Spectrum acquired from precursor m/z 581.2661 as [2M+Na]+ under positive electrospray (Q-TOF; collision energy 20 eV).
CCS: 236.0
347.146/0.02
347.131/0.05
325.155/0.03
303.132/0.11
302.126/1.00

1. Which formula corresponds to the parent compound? C17H17N3O
2. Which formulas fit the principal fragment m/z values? 302.126 C17H17N3NaO+
